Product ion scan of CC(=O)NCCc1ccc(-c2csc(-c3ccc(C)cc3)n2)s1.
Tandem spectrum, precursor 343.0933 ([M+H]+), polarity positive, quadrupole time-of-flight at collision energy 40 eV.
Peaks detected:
[123.027/0.07; 134.019/0.34; 166.999/0.20; 168.995/0.02; 238.068/0.03; 239.076/0.04; 271.048/0.05 C15H13NS2+; 272.057/0.13 C15H14NS2+; 284.057/1.00 C16H14NS2+; 286.054/0.11]
